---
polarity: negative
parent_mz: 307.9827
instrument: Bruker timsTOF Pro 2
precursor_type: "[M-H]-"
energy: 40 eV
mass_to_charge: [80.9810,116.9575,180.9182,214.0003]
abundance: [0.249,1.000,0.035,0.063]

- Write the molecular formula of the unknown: C10H12ClNO4S2
- What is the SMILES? O=C(O)CN(CC1CC1)S(=O)(=O)c1ccc(Cl)s1
